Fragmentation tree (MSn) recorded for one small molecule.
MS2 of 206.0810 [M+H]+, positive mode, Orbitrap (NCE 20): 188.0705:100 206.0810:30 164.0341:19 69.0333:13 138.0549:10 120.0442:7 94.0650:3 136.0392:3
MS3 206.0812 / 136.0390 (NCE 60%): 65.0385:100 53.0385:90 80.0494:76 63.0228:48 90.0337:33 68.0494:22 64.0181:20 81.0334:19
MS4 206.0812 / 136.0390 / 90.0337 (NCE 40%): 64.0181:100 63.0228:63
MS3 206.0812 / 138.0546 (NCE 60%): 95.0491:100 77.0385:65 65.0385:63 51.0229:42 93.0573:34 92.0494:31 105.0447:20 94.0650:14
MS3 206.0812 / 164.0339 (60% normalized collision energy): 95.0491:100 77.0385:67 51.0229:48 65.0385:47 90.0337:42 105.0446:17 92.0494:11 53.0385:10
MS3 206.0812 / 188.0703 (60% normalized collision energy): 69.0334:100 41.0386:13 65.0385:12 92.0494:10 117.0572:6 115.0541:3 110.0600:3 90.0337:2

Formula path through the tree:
C11H12NO3+, minus C4H6O gives C7H6NO2+, minus CH2O2 gives C6H4N+
C11H12NO3+, minus C4H4O gives C7H8NO2+
C11H12NO3+, minus C3H6 gives C8H6NO3+
C11H12NO3+, minus H2O gives C11H10NO2+
Question: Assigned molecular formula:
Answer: C11H11NO3
Question: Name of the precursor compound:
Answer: 3-[(cyclopropylcarbonyl)amino]benzoic acid
Question: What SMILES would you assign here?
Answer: O=C(O)c1cccc(NC(=O)C2CC2)c1
